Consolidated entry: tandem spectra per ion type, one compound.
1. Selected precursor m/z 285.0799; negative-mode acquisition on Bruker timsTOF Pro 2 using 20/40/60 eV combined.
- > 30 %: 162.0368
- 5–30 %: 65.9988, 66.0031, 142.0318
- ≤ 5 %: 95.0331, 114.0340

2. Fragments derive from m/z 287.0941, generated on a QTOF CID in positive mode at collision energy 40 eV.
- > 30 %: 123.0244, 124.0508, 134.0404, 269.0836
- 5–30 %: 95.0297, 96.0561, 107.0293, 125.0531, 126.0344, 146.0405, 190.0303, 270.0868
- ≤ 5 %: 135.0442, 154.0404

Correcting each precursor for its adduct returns 286.0872 from 285.0799 as [M-H]-, 286.0868 from 287.0941 as [M+H]+.
{"formula": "C14H11FN4O2", "fragments": "from the [M+H]+ precursor, 269.0836 C14H10FN4O+; 190.0303 C10H5FNO2+; 134.0404 C8H5FN+; 124.0508 C5H6N3O+; 96.0561 C4H6N3+", "smiles": "Cc1cc(NC(=O)c2cc(-c3ccccc3F)on2)[nH]n1"}
